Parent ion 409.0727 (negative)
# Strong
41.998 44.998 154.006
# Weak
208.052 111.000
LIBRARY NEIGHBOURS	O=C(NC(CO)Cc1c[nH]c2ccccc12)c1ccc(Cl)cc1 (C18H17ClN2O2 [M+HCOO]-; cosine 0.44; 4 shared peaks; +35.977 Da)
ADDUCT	[M+HCOO]-
CANDIDATE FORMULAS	C18H18Cl2N2O2 (-0.1 ppm), C16H14ClFN4O3 (+1.8 ppm), C12H15F3N6S2 (-1.9 ppm), C16H22ClFO2S2 (+3.1 ppm), C16H17ClN4O2S (-4.3 ppm); 71 CHNOPSFCl formulas within 5 ppm
FORMULA	C18H18Cl2N2O2
DIAGNOSTIC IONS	41.998 = cyanate
SMILES	O=C(NCCCCNC(=O)c1cccc(Cl)c1)c1cccc(Cl)c1
INSTRUMENT	Orbitrap ID-X
COLLISION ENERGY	NCE 60
